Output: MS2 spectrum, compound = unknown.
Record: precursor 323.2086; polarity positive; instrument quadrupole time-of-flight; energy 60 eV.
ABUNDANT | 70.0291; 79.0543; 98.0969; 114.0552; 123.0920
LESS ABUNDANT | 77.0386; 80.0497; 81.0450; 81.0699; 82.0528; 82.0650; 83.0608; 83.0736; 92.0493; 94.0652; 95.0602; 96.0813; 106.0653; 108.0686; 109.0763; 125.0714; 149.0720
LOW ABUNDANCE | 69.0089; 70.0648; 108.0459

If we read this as [M+H]+, the neutral should be 323.2086 - 1.0073 = 322.2013 Da.
17 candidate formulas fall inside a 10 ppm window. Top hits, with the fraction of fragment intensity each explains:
C9H26N10OS +0.5 ppm, 79%
C16H26N4O3 +2.6 ppm, 99%
C10H27N8O2P +5.8 ppm, 90%
C9H23FN10O2 +7.4 ppm, 90%
C21H26N2O -9.9 ppm, 89%
The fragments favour C16H26N4O3 (+2.6 ppm; RDBE 6).
So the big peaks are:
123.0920 C7H11N2+, loss of C9H16N2O3
114.0552 C5H8NO2+, loss of C11H19N3O
98.0969 C6H12N+, loss of C10H15N3O3
79.0543 C6H7+, loss of C10H20N4O3
70.0291 C3H4NO+, loss of C13H23N3O2
Structural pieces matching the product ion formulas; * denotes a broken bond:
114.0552 *C(=O)N1CCOCC1
98.0969 *C1CCCCCN1*
In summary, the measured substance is CC(C)c1nc(C2CCCCCN2C(=O)N2CCOCC2)no1, of composition C16H26N4O3.
